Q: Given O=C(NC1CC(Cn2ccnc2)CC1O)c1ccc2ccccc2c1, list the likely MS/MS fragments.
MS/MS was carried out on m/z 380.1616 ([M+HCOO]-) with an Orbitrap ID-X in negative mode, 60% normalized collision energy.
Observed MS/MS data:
dominant (>30%) at m/z 67.030.
intermediate (5-30%) at m/z 41.998 44.998.
minor (<5%) at m/z 83.050 170.062.
